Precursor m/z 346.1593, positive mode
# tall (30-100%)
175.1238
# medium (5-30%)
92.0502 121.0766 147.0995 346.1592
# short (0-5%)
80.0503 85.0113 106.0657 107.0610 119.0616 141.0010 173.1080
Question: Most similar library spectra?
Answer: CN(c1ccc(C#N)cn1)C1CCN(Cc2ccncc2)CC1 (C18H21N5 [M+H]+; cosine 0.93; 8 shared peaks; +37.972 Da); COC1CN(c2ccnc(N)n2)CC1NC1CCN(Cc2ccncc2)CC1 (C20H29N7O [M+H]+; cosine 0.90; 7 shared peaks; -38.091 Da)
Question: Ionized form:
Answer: [M+H]+
Question: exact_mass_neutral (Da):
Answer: 345.1511
Question: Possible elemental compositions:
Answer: C16H28NO3PS (-2.1 ppm), C23H20FNO (-2.5 ppm), C18H23N3O2S (+2.7 ppm), C12H28NO8P (-9.4 ppm), C15H25Cl2N5 (+9.6 ppm); 59 CHNOPSFCl formulas within 10 ppm
Question: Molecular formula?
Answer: C18H23N3O2S
Question: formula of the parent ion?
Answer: C18H24N3O2S+
Question: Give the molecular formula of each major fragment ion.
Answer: 175.1238 C11H15N2+; 121.0766 C7H9N2+; 106.0657 C7H8N+; 92.0502 C6H6N+; 85.0113 C4H5S+
Question: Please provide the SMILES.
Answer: CSc1ccc(C(=O)N(C)C2CCN(Cc3ccncc3)CC2)o1
Question: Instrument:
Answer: Bruker timsTOF Pro 2
Question: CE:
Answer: 20/40/60 eV combined
Question: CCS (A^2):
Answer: 185.8
